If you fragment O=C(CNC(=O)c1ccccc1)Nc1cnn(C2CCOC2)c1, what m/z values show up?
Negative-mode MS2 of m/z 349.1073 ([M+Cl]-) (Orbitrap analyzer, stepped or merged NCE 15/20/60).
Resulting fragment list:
++ [5-30%]: m/z 116.050 / 160.039 / 161.024 / 349.106
+++ [>30%]: m/z 313.131
